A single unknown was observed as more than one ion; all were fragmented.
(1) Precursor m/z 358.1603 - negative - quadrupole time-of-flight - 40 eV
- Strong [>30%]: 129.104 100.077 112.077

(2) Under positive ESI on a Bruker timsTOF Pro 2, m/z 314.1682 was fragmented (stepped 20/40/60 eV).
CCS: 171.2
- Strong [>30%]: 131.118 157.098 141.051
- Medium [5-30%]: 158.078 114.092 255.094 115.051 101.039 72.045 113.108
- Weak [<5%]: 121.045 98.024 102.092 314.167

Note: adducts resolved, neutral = 313.1621 from 358.1603 as [M+HCOO]-; 313.1609 from 314.1682 as [M+H]+.
Formula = C15H21F2N3O2
Fragments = from the [M+H]+ precursor, 158.078 C8H10F2N+, 157.098 C7H13N2O2+, 141.051 C8H7F2+, 131.118 C6H15N2O+, 114.092 C6H12NO+
Smiles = CC(C)NC(=O)CCNC(=O)NCCc1cccc(F)c1F
